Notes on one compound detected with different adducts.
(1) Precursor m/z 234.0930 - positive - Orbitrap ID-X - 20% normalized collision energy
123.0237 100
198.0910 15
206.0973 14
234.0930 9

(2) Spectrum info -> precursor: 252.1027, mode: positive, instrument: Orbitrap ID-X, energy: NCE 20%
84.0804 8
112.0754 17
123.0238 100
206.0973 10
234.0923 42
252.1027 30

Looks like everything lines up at 251.0963 from 234.0930 as [M+H-H2O]+; 251.0954 from 252.1027 as [M+H]+ neutral.
Which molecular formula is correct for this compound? C13H14FNO3. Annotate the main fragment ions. from the [M+H-H2O]+ precursor, 206.0973 C12H13FNO+, 198.0910 C13H12NO+, 123.0237 C7H4FO+. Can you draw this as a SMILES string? O=C(O)C1CCCN(C(=O)c2ccc(F)cc2)C1.
